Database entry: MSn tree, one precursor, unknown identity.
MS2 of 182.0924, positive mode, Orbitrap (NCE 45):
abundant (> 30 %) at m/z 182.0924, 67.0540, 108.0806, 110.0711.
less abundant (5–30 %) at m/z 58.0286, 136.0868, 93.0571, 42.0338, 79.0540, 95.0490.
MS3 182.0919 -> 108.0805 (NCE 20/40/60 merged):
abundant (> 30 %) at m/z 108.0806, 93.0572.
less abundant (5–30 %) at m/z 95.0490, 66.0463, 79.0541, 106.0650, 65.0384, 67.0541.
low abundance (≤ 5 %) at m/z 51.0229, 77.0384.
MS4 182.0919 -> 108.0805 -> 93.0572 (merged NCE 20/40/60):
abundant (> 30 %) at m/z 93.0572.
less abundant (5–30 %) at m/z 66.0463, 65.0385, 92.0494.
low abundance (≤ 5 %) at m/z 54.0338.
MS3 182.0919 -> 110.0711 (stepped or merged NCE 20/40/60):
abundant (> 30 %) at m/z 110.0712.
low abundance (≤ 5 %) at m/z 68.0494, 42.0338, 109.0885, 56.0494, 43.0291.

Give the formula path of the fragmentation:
C8H12N3O2+ -(C3H4O2)-> C5H8N3+
adduct: [M+H]+
formula: C8H11N3O2
smiles: Cn1nnc2c1CC(C(=O)O)CC2
